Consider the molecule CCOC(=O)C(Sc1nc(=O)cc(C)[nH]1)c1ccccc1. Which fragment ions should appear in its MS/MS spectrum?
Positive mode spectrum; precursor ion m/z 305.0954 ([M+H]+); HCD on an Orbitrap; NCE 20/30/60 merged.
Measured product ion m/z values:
>30%: 79.0539 [C6H7+]; 91.0540 [C7H7+]; 107.0488 [C7H7O+]; 135.0439 [C8H7O2+]; 135.0802 [C9H11O+]; 163.0752 [C10H11O2+]
5-30%: 104.0491; 148.0213; 172.0756; 231.0587 [C12H11N2OS+]; 259.0535 [C13H11N2O2S+]; 305.0957 [C15H17N2O3S+]
